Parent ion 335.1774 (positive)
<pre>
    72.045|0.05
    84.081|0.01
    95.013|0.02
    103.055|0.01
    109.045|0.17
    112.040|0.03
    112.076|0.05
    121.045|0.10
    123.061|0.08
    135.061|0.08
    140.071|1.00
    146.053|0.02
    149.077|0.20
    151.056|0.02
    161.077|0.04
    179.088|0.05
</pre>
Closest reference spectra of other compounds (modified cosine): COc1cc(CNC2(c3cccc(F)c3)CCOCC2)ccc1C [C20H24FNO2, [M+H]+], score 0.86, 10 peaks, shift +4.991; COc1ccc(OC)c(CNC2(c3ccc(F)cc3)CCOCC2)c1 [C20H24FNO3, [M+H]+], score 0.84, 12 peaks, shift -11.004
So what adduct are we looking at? [M+H]+
Write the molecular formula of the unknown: C18H23FN2O3
Assign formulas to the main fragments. 149.077 C10H10F+; 140.071 C7H10NO2+; 123.061 C8H8F+; 121.045 C8H6F+; 109.045 C7H6F+
Is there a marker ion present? 109.045 = fluorobenzyl
Please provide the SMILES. CN(C)C(=O)C1CC1C(=O)NC1(c2ccc(F)cc2)CCOCC1
Instrument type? Bruker timsTOF Pro 2
Energy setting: 40 eV
Collision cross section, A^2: 181.2
